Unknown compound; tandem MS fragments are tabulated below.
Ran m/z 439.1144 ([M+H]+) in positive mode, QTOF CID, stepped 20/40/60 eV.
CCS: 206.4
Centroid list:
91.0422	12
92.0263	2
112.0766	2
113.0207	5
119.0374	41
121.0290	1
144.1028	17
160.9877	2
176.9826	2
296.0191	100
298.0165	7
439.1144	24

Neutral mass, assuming [M+H]+: 439.1144 - 1.0073 = 438.1071 Da.
Of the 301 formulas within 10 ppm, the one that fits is C20H20F2N2O5S (+2.3 ppm, RDBE 11).
Fragment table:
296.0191 C13H8F2NO3S+, loss of C7H13NO2
144.1028 C7H14NO2+, loss of C13H7F2NO3S
113.0207 C6H3F2+, loss of C14H18N2O5S
91.0422 C6H5N+, loss of C14H16F2NO5S
Suggested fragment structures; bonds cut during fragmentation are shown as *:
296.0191 *C(=O)c1ccc(NS(=O)(=O)c2ccc(F)c(F)c2)cc1
144.1028 *N1CCC(C(=O)OC)CC1
113.0207 *c1ccc(F)c(F)c1
91.0422 *Nc1ccc(*)cc1
Identity: methyl 1-[4-(3,4-difluorobenzenesulfonamido)benzoyl]piperidine-4-carboxylate, C20H20F2N2O5S, structure COC(=O)C1CCN(C(=O)c2ccc(NS(=O)(=O)c3ccc(F)c(F)c3)cc2)CC1.
